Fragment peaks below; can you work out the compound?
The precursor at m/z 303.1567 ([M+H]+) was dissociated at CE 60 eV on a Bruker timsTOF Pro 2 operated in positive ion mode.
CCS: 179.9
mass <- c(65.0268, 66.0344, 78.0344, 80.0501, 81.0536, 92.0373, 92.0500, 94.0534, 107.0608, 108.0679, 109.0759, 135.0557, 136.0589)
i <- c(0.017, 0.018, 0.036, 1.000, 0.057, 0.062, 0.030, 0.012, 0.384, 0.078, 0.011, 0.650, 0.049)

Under [M+H]+, neutral M equals 303.1567 - 1.0073 = 302.1494 Da.
formula_candidates=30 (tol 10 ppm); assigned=C14H18N6O2; error=+1.0 ppm; rdbe=9
Product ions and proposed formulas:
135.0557 C7H7N2O+, loss of C7H12N4O
107.0608 C6H7N2+, loss of C8H12N4O2
92.0500 C6H6N+, loss of C8H13N5O2
92.0373 C5H4N2+, loss of C9H15N4O2
80.0501 C5H6N+, loss of C9H13N5O2
78.0344 C5H4N+, loss of C9H15N5O2
Substructures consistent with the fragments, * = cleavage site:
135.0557 *C(=O)c1ccc(NC)nc1
107.0608 *c1ccc(NC)nc1
92.0373 *Nc1ccc(*)cn1
78.0344 *c1ccc(*)nc1
Confirmed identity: 5-{1-[6-(methylamino)pyridine-3-carbonyl]piperidin-2-yl}-2,3-dihydro-1H-1,2,4-triazol-3-one, C14H18N6O2, c1(C2CCCCN2C(=O)c2ccc(NC)nc2)nc(=O)[nH][nH]1
